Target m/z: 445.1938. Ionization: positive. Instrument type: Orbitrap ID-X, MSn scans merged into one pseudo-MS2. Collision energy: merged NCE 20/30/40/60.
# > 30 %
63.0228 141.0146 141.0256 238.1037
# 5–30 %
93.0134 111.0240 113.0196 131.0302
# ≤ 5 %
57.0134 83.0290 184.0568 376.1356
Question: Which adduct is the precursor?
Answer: [M+H]+
Question: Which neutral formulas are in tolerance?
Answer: C26H30ClFO3 (-0.5 ppm), C24H26F2N2O4 (+1.0 ppm), C11H29Cl2F3N10O (+2.3 ppm), C21H39Cl2FS2 (+2.5 ppm); 95 CHNOPSFCl formulas within 5 ppm
Question: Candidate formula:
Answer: C24H26F2N2O4
Question: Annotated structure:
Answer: O=C(c1ccc(OCC2CCCN(C(=O)c3ccc(F)c(F)c3)C2)cc1)N1CCOCC1
